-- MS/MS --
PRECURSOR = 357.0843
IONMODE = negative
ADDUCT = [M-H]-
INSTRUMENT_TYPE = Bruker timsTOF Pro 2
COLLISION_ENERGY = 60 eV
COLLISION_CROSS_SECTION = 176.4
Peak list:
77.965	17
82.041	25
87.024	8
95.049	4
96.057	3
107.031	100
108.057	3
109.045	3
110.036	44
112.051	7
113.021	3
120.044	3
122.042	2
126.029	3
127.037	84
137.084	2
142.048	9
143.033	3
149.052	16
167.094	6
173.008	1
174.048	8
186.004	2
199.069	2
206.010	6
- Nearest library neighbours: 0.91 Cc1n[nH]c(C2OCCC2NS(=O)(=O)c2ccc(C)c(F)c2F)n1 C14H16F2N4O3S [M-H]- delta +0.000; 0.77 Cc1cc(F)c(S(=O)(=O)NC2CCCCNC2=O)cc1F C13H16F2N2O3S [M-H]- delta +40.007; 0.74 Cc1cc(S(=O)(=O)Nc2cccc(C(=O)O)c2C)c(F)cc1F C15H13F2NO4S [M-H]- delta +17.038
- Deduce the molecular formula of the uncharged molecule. C14H16F2N4O3S
- Can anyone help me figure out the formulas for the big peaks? 127.037 C7H5F2-, 110.036 C4H4N3O-, 107.031 C7H4F-, 82.041 C3H4N3-, 77.965 NO2S-
- Structure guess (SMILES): Cc1n[nH]c(C2OCCC2NS(=O)(=O)c2cc(F)c(C)cc2F)n1
